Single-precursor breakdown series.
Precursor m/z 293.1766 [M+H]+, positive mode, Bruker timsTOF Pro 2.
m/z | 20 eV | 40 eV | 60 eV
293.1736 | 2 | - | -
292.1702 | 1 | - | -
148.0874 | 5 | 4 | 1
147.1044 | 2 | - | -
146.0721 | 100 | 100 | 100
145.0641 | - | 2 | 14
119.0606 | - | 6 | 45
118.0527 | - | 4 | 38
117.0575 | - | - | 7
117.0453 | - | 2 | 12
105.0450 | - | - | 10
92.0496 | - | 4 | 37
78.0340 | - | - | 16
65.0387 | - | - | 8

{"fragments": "146.0721 C8H8N3+, 145.0641 C8H7N3+, 117.0453 C7H5N2+, 92.0496 C6H6N+", "formula": "C18H20N4", "smiles": "n1cc(CN2CCC(C)c3ccccc32)cc2c(C)n[nH]c12"}
